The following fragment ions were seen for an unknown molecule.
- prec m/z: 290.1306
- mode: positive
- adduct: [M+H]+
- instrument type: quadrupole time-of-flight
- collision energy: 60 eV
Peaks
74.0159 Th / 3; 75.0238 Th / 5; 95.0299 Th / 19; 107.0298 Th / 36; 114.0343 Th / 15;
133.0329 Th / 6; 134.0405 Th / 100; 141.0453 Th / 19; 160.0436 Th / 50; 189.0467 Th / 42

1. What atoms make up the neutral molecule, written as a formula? C15H16FN3O2
2. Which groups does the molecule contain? amide; benzene ring; pyrazole; aryl fluoride
3. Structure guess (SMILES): O=C(NCC1CCCO1)c1ccn(-c2ccc(F)cc2)n1
4. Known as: 1-(4-fluorophenyl)-N-[(oxolan-2-yl)methyl]-1H-pyrazole-3-carboxamide
